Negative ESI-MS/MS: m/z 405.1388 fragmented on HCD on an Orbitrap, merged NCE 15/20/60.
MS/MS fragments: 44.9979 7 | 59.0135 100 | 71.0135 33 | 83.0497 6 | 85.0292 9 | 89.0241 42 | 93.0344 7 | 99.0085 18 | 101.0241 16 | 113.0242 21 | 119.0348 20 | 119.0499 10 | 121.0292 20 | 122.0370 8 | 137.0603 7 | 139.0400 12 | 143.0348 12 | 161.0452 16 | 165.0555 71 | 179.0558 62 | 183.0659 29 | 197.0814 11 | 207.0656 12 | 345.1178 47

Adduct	[M-H]-
Neutral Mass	406.1475
Formula	C17H26O11
Precursor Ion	C17H25O11-
Fragments	345.1178 C15H21O9-, 183.0659 C9H11O4-, 179.0558 C6H11O6-, 165.0555 C9H9O3-, 113.0242 C5H5O3-, 89.0241 C3H5O3-, 71.0135 C3H3O2-, 59.0135 C2H3O2-
Diagnostic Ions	113.0242 = hexuronic-acid or hexose ring fragment; 59.0135 = acetate or sugar cross-ring ion
Smiles	CC(=O)OC1(C)CC(O)C2(O)C=COC(OC3OC(CO)C(O)C(O)C3O)C12
Name	8-O-Acetylharpagide
Reported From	Ajuga decumbens, Ajuga reptans, Scrophularia scorodonia, Ajuga taiwanensis, among others
